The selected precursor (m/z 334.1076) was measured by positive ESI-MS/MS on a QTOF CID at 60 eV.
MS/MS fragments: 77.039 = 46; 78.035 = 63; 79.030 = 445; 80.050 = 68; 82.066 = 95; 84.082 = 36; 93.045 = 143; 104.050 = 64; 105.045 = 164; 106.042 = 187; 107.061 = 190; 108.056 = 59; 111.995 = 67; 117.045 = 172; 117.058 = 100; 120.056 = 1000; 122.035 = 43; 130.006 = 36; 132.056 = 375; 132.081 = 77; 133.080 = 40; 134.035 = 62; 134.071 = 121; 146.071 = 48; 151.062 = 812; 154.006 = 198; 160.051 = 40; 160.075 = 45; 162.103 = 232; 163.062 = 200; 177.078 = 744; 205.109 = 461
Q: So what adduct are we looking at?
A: [M+H]+
Q: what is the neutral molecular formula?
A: C15H16ClN5O2
Q: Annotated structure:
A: NC(=O)c1ccc(N2CCCC(Oc3ccc(Cl)cn3)C2)nn1
